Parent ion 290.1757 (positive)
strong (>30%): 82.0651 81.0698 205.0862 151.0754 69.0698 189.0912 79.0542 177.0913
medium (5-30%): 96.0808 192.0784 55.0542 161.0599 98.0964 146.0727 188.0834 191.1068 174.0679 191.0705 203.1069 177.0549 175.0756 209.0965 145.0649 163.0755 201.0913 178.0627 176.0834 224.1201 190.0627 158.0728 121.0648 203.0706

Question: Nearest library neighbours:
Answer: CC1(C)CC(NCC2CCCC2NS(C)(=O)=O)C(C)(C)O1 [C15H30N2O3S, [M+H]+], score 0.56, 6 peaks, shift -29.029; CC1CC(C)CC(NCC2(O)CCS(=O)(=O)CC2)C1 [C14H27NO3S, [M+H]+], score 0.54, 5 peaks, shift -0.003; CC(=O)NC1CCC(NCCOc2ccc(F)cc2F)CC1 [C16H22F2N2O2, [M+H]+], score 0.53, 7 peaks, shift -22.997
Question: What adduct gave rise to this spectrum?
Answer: [M+H]+
Question: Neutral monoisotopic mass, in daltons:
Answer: 289.1678
Question: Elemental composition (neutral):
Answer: C17H23NO3
Question: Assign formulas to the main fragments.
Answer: 205.0862 C12H13O3+, 151.0754 C9H11O2+, 82.0651 C5H8N+, 81.0698 C6H9+, 69.0698 C5H9+
Question: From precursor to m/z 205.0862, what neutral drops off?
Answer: C5H11N
Question: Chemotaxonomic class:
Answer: Benzenoids > Indanes > Indanones
Question: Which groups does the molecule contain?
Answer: ketone, methoxy, secondary amine, benzene ring, piperidine
Question: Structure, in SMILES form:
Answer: COc1cc2c(cc1OC)C(=O)C(CC1CCNCC1)C2
Question: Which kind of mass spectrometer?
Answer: Orbitrap ID-X
Question: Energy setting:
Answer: NCE 60%
